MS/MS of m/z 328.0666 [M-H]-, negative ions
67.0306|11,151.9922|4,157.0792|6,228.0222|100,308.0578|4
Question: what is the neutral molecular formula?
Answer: C17H13ClFN3O
Question: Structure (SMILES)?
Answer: O=C(Nc1ccc(Cl)cc1F)c1ccc(Cn2cccn2)cc1
Question: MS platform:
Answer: Bruker timsTOF Pro 2
Question: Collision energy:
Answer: 40 eV
Question: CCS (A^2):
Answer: 180.0
